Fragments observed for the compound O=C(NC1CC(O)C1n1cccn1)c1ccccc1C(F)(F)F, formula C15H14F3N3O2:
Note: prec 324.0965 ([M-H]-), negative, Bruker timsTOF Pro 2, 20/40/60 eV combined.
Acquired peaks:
over 30%: 145.027,199.026,306.088,324.097 | 5 to 30%: 132.056,135.056,188.033,214.049
CCS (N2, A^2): 166.9
